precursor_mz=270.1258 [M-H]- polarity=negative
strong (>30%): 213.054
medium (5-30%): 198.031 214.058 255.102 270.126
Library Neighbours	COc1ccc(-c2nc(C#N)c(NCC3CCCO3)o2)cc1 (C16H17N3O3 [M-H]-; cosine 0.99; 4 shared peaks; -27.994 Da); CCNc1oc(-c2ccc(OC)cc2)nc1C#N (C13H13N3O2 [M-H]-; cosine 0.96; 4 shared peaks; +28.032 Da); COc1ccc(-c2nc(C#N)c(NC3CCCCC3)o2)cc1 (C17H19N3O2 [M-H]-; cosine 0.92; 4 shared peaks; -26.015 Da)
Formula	C15H17N3O2
Precursor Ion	C15H16N3O2-
Fragments	255.102 C14H13N3O2-; 213.054 C11H7N3O2-; 198.031 C10H4N3O2-
Neutral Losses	CH3 (a methyl radical) to 255.102
Groups	methoxy; nitrile; benzene ring
Smiles	COc1ccc(-c2nc(C#N)c(NCC(C)C)o2)cc1
Name	2-(4-methoxyphenyl)-5-[(2-methylpropyl)amino]-1,3-oxazole-4-carbonitrile
Instrument	Bruker timsTOF Pro 2
Collision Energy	20 eV
Ccs	171.8
